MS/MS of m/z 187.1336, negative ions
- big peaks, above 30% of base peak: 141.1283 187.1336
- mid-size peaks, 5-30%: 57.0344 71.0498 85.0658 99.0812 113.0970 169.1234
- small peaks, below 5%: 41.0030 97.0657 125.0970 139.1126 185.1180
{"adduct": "[M-H]-", "formula": "C10H20O3", "fragments": "141.1283 C9H17O-, 99.0812 C6H11O-, 71.0498 C4H7O-", "smiles": "CCCCCC(O)CCCC(=O)O", "name": "5-hydroxydecanoic acid", "instrument": "Orbitrap ID-X, MSn scans merged into one pseudo-MS2", "collision_energy": "merged NCE 20/30/40/60"}
